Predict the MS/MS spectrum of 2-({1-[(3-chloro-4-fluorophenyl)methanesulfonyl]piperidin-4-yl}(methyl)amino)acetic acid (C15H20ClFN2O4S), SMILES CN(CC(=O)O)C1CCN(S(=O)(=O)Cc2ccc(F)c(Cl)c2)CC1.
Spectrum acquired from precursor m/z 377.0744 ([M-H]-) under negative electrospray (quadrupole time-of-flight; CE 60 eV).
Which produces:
peak_list = [(63.962, 16), (64.970, 23), (78.972, 29), (79.957, 36), (91.981, 18), (142.002, 11), (171.114, 100), (221.982, 14)]
CCS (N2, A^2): 178.1
